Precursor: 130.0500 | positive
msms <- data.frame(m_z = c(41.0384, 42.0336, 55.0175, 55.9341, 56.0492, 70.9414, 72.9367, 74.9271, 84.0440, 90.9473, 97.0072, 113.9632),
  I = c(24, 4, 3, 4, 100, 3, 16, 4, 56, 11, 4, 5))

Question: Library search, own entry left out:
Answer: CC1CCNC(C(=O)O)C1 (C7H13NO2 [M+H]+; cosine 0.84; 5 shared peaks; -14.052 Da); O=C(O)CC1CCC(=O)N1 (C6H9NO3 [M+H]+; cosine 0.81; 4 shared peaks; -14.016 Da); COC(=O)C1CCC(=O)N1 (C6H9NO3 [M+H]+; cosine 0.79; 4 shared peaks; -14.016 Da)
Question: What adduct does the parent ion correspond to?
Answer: [M+H]+
Question: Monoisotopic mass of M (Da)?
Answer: 129.0426
Question: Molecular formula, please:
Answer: C5H7NO3
Question: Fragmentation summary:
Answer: 84.0440 C4H6NO+; 56.0492 C3H6N+; 55.0175 C3H3O+; 42.0336 C2H4N+; 41.0384 C3H5+
Question: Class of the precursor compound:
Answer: Organic acids and derivatives > Carboxylic acids and derivatives > Amino acids, peptides, and analogues
Question: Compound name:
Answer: L-Pyroglutamic acid
Question: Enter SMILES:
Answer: O=C1CCC(C(=O)O)N1
Question: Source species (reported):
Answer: Caenorhabditis elegans, Panax ginseng, Homo sapiens, Solanum tuberosum and 1 more
Question: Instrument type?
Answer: Orbitrap ID-X
Question: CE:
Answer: NCE 60
